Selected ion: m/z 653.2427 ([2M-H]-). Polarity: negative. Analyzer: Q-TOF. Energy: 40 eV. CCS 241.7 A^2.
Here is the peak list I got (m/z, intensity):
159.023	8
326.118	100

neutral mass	327.1253
formula	C14H21N3O4S
fragments	326.118 C14H20N3O4S-, 159.023 C5H7N2O2S-
rdbe	6
smiles	Cc1n[nH]c(C)c1S(=O)(=O)N1C(C(=O)O)CC2CCCCC21
